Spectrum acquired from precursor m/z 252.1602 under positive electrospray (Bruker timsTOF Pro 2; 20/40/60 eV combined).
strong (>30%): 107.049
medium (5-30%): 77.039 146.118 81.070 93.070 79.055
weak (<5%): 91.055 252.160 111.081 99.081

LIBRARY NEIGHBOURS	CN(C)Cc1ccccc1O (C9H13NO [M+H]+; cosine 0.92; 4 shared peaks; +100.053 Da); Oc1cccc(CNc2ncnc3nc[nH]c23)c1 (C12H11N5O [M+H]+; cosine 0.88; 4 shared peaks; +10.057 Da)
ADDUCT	[M+H]+
FORMULA	C14H21NO3
FRAGMENTS	146.118 C7H16NO2+, 107.049 C7H7O+, 93.070 C7H9+, 91.055 C7H7+, 81.070 C6H9+, 79.055 C6H7+, 77.039 C6H5+
DIAGNOSTIC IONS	107.049 = hydroxybenzyl; 91.055 = benzyl/tropylium; 77.039 = phenyl
NAME	4-({[4-(2-hydroxyethyl)oxan-4-yl]amino}methyl)phenol
SMILES	OCCC1(NCc2ccc(O)cc2)CCOCC1
